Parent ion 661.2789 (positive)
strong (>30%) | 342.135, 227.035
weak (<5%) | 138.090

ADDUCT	[2M+Na]+
FORMULA	C15H18FN5O2
INSTRUMENT	Bruker timsTOF Pro 2
COLLISION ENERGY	60 eV
CCS	258.4
